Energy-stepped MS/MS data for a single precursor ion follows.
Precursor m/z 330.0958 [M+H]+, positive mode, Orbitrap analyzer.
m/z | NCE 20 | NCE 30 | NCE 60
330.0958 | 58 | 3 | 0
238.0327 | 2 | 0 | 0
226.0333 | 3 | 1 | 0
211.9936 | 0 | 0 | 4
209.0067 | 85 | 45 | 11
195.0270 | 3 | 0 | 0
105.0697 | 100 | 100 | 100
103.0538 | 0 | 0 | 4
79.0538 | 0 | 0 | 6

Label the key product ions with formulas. 209.0067 C10H6FO2S+; 105.0697 C8H9+
Molecular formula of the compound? C18H16FNO2S
Annotation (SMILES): COc1c(C(=O)NCc2ccccc2C)sc2cccc(F)c12
What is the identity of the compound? 4-fluoro-3-methoxy-N-[(2-methylphenyl)methyl]-1-benzothiophene-2-carboxamide
